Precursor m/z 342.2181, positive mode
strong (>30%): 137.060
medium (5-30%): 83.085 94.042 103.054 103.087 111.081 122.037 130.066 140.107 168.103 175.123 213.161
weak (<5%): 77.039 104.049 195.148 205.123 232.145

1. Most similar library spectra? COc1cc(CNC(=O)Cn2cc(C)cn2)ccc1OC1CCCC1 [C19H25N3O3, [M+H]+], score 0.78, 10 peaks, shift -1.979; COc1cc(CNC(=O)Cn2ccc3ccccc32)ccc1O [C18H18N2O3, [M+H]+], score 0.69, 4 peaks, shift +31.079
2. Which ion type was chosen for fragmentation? [M+H]+
3. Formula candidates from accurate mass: C20H27N3O2 (+1.5 ppm), C13H32N3O5P (+8.4 ppm), C15H25F2N7 (-9.2 ppm); 29 CHNOPSFCl formulas within 10 ppm
4. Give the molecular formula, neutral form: C20H27N3O2
5. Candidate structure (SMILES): CCN(C(=O)CNC(=O)CC1CCCC1)C(C)c1ccc(C#N)cc1
6. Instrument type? Bruker timsTOF Pro 2
7. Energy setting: 20/40/60 eV combined
8. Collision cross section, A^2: 193.4
